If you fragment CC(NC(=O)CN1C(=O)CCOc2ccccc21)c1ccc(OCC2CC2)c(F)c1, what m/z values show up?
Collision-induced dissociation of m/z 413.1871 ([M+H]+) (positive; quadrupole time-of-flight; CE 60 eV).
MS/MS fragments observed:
- high [30-100%]: 91.0543 [C7H7+],139.0560 [C8H8FO+]
- mid [5-30%]: 109.0460 [C7H6F+],111.0614 [C7H8F+],119.0497 [C8H7O+],122.0603 [C7H8NO+]
- low [0-5%]: 95.0290 [C6H4F+],101.0390 [C8H5+]
